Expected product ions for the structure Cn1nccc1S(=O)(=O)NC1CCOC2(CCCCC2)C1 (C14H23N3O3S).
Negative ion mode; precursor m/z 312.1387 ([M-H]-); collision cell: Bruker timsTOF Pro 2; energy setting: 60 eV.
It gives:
LARGE [above 30% of base peak]	77.966; 81.046; 145.007; 160.018; 186.035
MEDIUM [5-30%]	63.963; 107.049; 122.071
SMALL [below 5%]	82.016; 95.061; 106.041; 120.055; 147.054; 312.137
